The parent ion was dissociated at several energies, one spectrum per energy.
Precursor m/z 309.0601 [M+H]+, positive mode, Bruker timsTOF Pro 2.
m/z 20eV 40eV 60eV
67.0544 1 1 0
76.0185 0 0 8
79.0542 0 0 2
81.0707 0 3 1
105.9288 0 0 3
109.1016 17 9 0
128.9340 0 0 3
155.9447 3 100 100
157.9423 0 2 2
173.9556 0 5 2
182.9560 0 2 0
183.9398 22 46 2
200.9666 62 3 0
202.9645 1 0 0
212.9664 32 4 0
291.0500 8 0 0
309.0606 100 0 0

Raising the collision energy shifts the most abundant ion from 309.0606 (C14H18BrN2O+) to 155.9447 (C5H3BrN+).
fragments	212.9664 C7H6BrN2O+; 200.9666 C6H6BrN2O+; 183.9398 C6H3BrNO+; 155.9447 C5H3BrN+; 109.1016 C8H13+
formula	C14H17BrN2O
smiles	O=C(c1ncccc1Br)N1CCCC12CCCC2
